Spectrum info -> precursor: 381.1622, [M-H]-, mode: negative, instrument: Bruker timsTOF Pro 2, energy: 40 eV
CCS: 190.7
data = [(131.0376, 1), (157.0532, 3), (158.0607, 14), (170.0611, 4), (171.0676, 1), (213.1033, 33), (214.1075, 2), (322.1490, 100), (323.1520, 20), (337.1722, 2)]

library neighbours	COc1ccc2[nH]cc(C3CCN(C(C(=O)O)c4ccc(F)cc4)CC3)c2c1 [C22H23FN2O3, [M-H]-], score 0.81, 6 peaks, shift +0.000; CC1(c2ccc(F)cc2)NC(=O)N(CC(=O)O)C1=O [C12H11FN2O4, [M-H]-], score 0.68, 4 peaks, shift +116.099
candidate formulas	C14H25ClF2N6O2 (-0.2 ppm), C22H23FN2O3 (+0.5 ppm), C16H25F3N2O5 (-5.4 ppm); 91 CHNOPSFCl formulas within 10 ppm
formula	C22H23FN2O3
smiles	COc1ccc2[nH]cc(C3CCN(Cc4ccc(C(=O)O)cc4F)CC3)c2c1
name	3-fluoro-4-{[4-(5-methoxy-1H-indol-3-yl)piperidin-1-yl]methyl}benzoic acid
